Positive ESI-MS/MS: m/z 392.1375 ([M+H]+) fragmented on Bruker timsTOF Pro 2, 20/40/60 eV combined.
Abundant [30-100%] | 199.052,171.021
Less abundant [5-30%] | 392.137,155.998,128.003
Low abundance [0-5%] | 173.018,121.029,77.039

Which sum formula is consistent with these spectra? C19H22ClN3O4
What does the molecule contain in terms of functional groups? amide; methoxy; secondary amine; benzene ring; pyrrolidine; aryl chloride
Please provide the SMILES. CCOc1c(Cl)cc(CNC(=O)c2ncoc2C2C3CNC2C3)cc1OC
Identified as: 5-{2-azabicyclo[2.1.1]hexan-5-yl}-N-[(3-chloro-4-ethoxy-5-methoxyphenyl)methyl]-1,3-oxazole-4-carboxamide
